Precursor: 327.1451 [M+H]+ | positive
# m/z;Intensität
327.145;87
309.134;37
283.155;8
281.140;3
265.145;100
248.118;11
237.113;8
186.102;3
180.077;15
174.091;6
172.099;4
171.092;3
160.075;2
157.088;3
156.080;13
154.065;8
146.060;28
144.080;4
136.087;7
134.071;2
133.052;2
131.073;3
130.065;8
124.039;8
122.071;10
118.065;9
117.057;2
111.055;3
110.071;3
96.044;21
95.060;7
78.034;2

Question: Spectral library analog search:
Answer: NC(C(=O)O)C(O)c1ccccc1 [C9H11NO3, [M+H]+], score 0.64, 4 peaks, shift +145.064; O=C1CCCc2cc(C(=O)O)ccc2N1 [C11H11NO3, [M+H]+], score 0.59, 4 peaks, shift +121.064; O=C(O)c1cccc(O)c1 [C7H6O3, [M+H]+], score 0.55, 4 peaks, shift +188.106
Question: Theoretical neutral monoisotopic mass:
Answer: 326.1379
Question: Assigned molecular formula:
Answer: C17H18N4O3
Question: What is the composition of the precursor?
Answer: C17H19N4O3+
Question: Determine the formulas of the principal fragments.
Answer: 309.134 C17H17N4O2+, 265.145 C16H17N4+, 146.060 C9H8NO+
Question: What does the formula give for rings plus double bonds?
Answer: 11
Question: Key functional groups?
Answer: carboxylic acid, ketone, pyridine, piperidine, pyrimidine
Question: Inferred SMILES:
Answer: Cc1cc(C(=O)O)nc(N2CCCC(C(=O)c3ccccn3)C2)n1
Question: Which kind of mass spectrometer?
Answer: Orbitrap ID-X
Question: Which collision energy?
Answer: merged NCE 20/30/60
